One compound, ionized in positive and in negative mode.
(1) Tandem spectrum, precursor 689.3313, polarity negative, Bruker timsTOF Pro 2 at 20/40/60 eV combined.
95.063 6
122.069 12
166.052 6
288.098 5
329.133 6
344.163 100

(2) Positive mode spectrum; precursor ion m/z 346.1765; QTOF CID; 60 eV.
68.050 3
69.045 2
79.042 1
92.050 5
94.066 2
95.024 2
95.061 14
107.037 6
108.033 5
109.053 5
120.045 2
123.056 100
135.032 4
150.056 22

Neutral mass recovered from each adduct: 345.1693 from 689.3313 as [2M-H]-, 345.1692 from 346.1765 as [M+H]+.
- What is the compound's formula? C18H23N3O4
- MS2 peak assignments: from the [M+H]+ precursor, 150.056 C8H8NO2+, 123.056 C6H7N2O+, 107.037 C6H5NO+, 95.061 C5H7N2+, 92.050 C6H6N+
- Connectivity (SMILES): CCc1c(C(=O)Nc2ccc(C(=O)O)c(OC)c2)cnn1C(C)(C)C
